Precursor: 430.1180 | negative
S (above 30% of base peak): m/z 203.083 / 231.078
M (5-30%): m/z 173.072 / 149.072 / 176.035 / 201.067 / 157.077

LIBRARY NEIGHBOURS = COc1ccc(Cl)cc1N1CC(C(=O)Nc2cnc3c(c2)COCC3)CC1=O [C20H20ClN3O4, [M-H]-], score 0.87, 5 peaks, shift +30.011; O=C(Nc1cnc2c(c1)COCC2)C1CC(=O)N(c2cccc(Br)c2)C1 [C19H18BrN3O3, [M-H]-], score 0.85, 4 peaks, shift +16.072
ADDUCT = [M+Cl]-
CANDIDATE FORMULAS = C13H29Cl2F2N5S (-0.7 ppm), C21H21N3O5 (+1.2 ppm), C19H23F2N3O2S (+1.8 ppm), C18H25ClF3NO3 (+2.8 ppm), C12H28Cl2FN5O4 (-4.1 ppm); 60 CHNOPSFCl formulas within 5 ppm
FORMULA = C21H21N3O5
PRECURSOR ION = C21H21ClN3O5-
FRAGMENTS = 231.078 C12H11N2O3-; 203.083 C11H11N2O2-; 201.067 C11H9N2O2-; 176.035 C9H6NO3-; 173.072 C10H9N2O-; 157.077 C10H9N2-; 149.072 C8H9N2O-
SMILES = O=C(Nc1cnc2c(c1)COCC2)C1CC(=O)N(c2ccc3c(c2)OCCO3)C1
NAME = 1-(2,3-dihydro-1,4-benzodioxin-6-yl)-5-oxo-N-{5H,7H,8H-pyrano[4,3-b]pyridin-3-yl}pyrrolidine-3-carboxamide
INSTRUMENT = Orbitrap ID-X
COLLISION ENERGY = NCE 60%
